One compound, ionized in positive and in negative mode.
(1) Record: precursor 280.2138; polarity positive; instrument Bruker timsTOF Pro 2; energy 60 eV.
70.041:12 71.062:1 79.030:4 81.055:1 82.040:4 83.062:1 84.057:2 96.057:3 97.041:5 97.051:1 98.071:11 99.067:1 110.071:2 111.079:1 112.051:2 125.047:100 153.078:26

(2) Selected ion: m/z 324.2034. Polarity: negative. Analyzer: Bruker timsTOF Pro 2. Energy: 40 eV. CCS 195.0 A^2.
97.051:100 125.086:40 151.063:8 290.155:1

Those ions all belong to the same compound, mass 279.2065 from 280.2138 as [M+H]+; 279.2052 from 324.2034 as [M+HCOO]-.
{"formula": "C14H25N5O", "fragments": "from the [M+HCOO]- precursor, 151.063 C6H7N4O-; 97.051 C3H5N4-", "smiles": "CCn1nncc1CNC(=O)NC1CC1CC(C)(C)C"}
